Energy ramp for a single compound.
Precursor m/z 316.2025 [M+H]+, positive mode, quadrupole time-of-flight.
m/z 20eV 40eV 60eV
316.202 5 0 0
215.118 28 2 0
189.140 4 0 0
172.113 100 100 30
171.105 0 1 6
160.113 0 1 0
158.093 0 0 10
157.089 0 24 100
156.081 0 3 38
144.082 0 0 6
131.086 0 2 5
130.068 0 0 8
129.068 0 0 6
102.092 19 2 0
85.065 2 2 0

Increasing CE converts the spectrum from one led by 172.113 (C12H14N+) to one led by 157.089 (C11H11N+).
1. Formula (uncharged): C18H25N3O2
2. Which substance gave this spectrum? 3-[2-(1,6-dimethyl-1H-indol-3-yl)ethyl]-1-(oxan-4-yl)urea
3. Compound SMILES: Cc1ccc2c(CCNC(=O)NC3CCOCC3)cn(C)c2c1
